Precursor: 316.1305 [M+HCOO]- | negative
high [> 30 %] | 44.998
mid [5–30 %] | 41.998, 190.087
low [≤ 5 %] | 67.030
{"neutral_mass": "271.1321", "formula": "C15H17N3O2", "fragments": "190.087 C11H12NO2-; 67.030 C3H3N2-; 41.998 CNO-", "smiles": "CC1(C)COc2ccc(C(=O)NCc3ccn[nH]3)cc21", "instrument": "Orbitrap ID-X", "collision_energy": "60% (normalized)"}
